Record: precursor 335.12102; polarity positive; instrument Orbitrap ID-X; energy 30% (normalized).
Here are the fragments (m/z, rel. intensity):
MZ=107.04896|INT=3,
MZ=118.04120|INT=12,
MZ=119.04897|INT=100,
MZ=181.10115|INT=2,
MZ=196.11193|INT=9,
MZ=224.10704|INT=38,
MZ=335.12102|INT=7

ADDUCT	[M+H]+
FORMULA	C20H18N2OS
SMILES	Cc1ccc(NC(=O)c2ccc(CSc3ccccn3)cc2)cc1
NAME	N-(4-methylphenyl)-4-[(2-pyridinylthio)methyl]benzamide
